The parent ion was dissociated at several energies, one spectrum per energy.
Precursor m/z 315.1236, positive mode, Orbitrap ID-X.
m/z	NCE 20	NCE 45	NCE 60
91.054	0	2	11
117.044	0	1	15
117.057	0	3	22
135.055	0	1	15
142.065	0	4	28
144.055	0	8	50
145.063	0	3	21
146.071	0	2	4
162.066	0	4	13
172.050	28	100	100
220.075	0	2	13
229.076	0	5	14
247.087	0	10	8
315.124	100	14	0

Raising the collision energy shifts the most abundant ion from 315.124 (C19H15N4O+) to 172.050 (C9H6N3O+).
adduct	[M+H]+
fragments	247.087 C16H11N2O+, 229.076 C16H9N2+, 172.050 C9H6N3O+, 145.063 C8H7N3+, 144.055 C8H6N3+, 142.065 C10H8N+
formula	C19H14N4O
smiles	O=C(Nc1ccc2ccccc2c1)c1ccc(-n2cccn2)nc1
